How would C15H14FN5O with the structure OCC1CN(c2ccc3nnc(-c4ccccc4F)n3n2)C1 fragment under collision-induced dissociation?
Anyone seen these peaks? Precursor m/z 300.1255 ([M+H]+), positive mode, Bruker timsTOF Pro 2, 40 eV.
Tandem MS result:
strong (>30%): 242.0846
medium (5-30%): 300.1275 215.0740 93.0457 122.0409
weak (<5%): 213.0628 119.0609 214.0704
Collision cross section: 165.9
